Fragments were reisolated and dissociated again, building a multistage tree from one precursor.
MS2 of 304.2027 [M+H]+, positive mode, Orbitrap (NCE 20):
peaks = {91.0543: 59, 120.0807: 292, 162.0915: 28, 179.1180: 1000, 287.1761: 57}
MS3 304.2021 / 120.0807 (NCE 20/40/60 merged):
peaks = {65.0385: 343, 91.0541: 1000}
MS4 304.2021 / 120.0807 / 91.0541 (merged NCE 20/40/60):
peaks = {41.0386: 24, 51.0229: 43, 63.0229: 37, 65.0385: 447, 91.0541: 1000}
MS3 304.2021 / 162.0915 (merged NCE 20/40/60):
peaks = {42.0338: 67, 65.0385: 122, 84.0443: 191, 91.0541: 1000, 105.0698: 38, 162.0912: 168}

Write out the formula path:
C17H26N3O2+, minus C9H16N2O2 gives C8H10N+, minus CH3N gives C7H7+
C17H26N3O2+, minus C7H14N2O gives C10H12NO+
FORMULA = C17H25N3O2
SMILES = NC(=O)CCN(Cc1ccccc1)C(=O)NC1CCCCC1
NAME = 3-{benzyl[(cyclohexylamino)carbonyl]amino}propanamide
